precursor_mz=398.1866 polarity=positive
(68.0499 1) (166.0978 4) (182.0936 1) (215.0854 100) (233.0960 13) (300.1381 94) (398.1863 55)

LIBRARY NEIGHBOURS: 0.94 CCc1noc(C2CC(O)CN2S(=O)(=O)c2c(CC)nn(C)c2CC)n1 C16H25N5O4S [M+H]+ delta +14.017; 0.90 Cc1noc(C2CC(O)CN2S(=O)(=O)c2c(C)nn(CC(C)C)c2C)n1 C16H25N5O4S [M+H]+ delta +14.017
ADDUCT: [M+H]+
NEUTRAL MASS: 397.1784
CANDIDATE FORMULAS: C22H24FN3O3 (-2.1 ppm), C17H27N5O4S (+2.4 ppm), C13H27N5O9 (-3.9 ppm), C18H20FN9O (+4.6 ppm); 85 CHNOPSFCl formulas within 10 ppm
FORMULA: C17H27N5O4S
GROUPS: alcohol, sulfonamide, pyrrolidine, pyrazole
SMILES: c1(C)nn(CC(C)C)c(C)c1S(=O)(=O)N1CC(O)CC1c1nc(CC)no1
INSTRUMENT: Bruker timsTOF Pro 2
COLLISION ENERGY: 20 eV
CCS: 187.8
